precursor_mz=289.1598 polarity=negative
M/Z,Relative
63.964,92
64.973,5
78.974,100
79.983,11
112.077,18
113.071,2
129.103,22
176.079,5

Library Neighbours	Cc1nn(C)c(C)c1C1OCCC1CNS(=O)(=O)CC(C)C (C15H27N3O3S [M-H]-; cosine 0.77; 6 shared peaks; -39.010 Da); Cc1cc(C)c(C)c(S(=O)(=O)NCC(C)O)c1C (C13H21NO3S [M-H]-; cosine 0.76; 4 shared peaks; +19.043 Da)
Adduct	[M-H]-
Formula	C13H26N2O3S
Smiles	CCCNC(=O)C(C)NS(=O)(=O)CC1CCCCC1
Instrument	Bruker timsTOF Pro 2
Collision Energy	60 eV
Ccs	173.5
